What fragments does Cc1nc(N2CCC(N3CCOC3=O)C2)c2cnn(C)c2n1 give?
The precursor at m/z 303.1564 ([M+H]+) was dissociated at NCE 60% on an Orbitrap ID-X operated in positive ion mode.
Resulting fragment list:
abundant (> 30 %): 216.1244 [C11H14N5+], 147.0664 [C7H7N4+]. less abundant (5–30 %): 176.0930 [C8H10N5+], 303.1567 [C14H19N6O2+], 188.0930 [C9H10N5+], 122.0711, 70.0650 [C4H8N+], 199.0978 [C11H11N4+].
